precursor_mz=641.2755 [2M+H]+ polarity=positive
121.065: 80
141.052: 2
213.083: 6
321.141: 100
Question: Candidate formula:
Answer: C17H18F2N2O2
Question: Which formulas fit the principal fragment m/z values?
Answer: 321.141 C17H19F2N2O2+; 213.083 C10H11F2N2O+; 121.065 C8H9O+
Question: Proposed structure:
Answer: COc1ccc(CNC(=O)NC(C)c2ccc(F)cc2F)cc1
Question: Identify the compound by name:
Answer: 1-[1-(2,4-difluorophenyl)ethyl]-3-[(4-methoxyphenyl)methyl]urea
Question: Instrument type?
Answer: Bruker timsTOF Pro 2
Question: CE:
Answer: 20/40/60 eV combined
Question: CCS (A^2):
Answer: 246.1
